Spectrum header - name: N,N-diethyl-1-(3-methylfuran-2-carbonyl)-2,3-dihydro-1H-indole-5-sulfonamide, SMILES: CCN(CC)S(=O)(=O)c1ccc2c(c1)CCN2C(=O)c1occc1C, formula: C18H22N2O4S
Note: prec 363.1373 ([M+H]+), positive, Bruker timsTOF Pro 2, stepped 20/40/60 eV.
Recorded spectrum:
S, > 30 %: 109.0286, 226.0871, 290.0487
M, 5–30 %: 242.0818
W, ≤ 5 %: 72.0809, 211.0630, 292.0474, 363.1373
Ion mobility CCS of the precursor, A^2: 187.0
